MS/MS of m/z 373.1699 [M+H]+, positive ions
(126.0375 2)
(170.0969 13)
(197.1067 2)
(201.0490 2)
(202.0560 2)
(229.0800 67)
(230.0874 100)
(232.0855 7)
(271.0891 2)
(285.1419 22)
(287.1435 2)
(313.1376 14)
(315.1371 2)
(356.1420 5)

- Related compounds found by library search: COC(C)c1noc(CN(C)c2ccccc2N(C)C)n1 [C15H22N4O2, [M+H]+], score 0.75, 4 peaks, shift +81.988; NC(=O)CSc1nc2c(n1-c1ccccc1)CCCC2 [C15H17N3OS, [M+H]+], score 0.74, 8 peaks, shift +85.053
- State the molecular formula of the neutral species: C19H24N4O2S
- What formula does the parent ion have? C19H25N4O2S+
- Give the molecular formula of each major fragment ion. 285.1419 C17H21N2S+; 230.0874 C13H14N2S+; 229.0800 C13H13N2S+
- Which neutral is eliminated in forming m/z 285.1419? C2H4N2O2
- Structure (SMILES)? CC(C)C(Sc1nc2c(n1-c1ccccc1)CCCC2)C(=O)NC(N)=O
- Which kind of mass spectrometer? Bruker timsTOF Pro 2
- Which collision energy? 40 eV
- CCS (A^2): 189.8
